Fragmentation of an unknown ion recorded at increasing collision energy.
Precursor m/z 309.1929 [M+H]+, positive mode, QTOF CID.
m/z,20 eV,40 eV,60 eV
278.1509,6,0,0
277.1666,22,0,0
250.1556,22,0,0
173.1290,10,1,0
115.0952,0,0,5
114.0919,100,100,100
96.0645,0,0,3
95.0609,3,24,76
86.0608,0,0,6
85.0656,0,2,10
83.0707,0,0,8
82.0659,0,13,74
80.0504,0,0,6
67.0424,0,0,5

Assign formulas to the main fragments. 277.1666 C14H21N4O2+, 250.1556 C13H20N3O2+, 173.1290 C8H17N2O2+, 114.0919 C6H12NO+, 95.0609 C5H7N2+, 82.0659 C5H8N+. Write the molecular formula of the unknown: C15H24N4O3. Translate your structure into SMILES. CNC(=O)C1(COC)CCCN1C(=O)CCc1cnn(C)c1.
